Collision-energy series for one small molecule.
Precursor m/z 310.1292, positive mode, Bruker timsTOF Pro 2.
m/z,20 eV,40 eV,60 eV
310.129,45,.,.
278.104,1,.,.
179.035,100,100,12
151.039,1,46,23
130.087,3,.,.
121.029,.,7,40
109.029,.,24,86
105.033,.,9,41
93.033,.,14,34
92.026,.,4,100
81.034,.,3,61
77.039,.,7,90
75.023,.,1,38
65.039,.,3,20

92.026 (C6H4O+) becomes the base peak at high energy, while 179.035 (C9H7O4+) holds that role at low energy.
Question: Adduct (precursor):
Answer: [M+H]+
Question: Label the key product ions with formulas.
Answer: 179.035 C9H7O4+, 151.039 C8H7O3+, 121.029 C7H5O2+, 109.029 C6H5O2+, 105.033 C7H5O+, 93.033 C6H5O+, 92.026 C6H4O+, 81.034 C5H5O+
Question: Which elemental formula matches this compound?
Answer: C15H19NO6
Question: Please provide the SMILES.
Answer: COC1CN(C(=O)c2cccc(OCC(=O)O)c2)CC1OC
